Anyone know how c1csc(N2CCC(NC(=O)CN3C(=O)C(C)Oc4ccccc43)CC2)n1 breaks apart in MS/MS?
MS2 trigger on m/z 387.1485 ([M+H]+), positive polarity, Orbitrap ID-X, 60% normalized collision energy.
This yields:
#MZ	Int.
103.0540	2
113.0165	46
120.0442	45
131.0489	5
139.0323	9
148.0754	100
167.0637	6
176.0705	3
